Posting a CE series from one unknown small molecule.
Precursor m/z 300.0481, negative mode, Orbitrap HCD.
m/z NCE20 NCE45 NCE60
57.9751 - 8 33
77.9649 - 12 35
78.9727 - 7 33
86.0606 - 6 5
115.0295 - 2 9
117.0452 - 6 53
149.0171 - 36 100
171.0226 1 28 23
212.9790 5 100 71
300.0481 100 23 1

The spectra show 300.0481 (C11H14N3O3S2-) as the strongest signal at low energy, with 149.0171 (C7H5N2S-) taking its place at high energy.
Which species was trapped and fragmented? [M-H]-
Fragment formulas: 212.9790 C7H5N2O2S2-; 171.0226 C6H7N2O2S-; 149.0171 C7H5N2S-; 78.9727 HNO2S-; 77.9649 NO2S-; 57.9751 CNS-
So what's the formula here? C11H15N3O3S2
Can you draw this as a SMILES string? NS(=O)(=O)c1ccc(NC(=S)N2CCOCC2)cc1
